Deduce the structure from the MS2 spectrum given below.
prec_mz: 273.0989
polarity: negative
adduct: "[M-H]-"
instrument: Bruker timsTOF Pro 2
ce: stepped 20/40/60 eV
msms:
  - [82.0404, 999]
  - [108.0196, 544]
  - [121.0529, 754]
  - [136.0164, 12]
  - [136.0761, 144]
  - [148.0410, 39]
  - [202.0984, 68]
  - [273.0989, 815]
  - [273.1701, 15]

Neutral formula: C13H14N4O3. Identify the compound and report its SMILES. COc1ccc(C)cc1NC(=O)C(=O)Nc1cc[nH]n1. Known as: N'-(2-methoxy-5-methylphenyl)-N-(1H-pyrazol-3-yl)ethanediamide.
